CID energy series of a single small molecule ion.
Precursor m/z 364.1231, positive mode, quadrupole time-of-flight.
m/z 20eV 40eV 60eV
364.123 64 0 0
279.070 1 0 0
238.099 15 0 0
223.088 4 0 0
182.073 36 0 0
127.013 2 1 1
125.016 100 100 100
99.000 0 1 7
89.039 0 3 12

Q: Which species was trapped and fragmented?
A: [M+H]+
Q: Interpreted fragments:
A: 182.073 C10H13ClN+, 125.016 C7H6Cl+, 89.039 C7H5+
Q: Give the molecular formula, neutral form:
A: C18H19ClFN3O2
Q: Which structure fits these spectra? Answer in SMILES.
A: CCN(CC(=O)Nc1ccc(F)c(C(N)=O)c1)Cc1ccc(Cl)cc1
Q: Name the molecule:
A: 5-(2-{[(4-chlorophenyl)methyl](ethyl)amino}acetamido)-2-fluorobenzamide
